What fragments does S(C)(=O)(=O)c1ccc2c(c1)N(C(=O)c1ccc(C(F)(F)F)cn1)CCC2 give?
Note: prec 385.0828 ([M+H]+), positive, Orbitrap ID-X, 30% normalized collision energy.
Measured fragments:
mz,intensity,formula
121.064,4,
164.031,78,
192.026,100,
306.097,48,C16H13F3N2O+
385.079,4,
